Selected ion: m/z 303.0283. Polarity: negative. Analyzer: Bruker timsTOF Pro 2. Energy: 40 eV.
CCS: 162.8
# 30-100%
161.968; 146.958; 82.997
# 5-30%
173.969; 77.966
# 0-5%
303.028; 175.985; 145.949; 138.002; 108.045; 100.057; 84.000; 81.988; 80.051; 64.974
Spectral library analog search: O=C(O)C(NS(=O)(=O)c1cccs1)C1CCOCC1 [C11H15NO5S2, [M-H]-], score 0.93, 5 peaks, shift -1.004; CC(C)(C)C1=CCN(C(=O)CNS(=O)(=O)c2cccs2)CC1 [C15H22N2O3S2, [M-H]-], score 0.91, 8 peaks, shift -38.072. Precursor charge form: [M-H]-. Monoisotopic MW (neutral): 304.0352. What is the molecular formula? C11H13FN2O3S2. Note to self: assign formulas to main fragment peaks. 173.969 C5H4NO2S2-, 161.968 C4H4NO2S2-, 146.958 C4H3O2S2-, 82.997 C4H3S-, 77.966 NO2S-. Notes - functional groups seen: amide, sulfonamide, thiophene. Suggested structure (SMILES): O=C(CNS(=O)(=O)c1cccs1)N1CCC=C(F)C1.
